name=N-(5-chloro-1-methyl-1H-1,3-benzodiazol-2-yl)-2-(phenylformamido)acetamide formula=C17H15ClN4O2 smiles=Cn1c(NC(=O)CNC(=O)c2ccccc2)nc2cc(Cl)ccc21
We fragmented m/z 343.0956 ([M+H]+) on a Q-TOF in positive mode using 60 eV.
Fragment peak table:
intense (30-100%):
77.0395 [C6H5+], 105.0345 [C7H5O+], 147.0800, 167.0255, 182.0490 [C8H9ClN3+]
moderate (5-30%):
146.0724, 166.0292, 194.0482 [C9H9ClN3+]
Ion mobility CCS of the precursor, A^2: 181.8
